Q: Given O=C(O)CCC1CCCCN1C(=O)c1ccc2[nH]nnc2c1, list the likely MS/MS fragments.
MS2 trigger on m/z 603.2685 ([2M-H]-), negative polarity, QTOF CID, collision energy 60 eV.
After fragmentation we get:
118.0408;5 [C6H4N3-] 162.0305;6 257.1409;16 [C14H17N4O-] 283.1201;15 [C15H15N4O2-] 301.1308;100 [C15H17N4O3-]
Collision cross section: 242.7
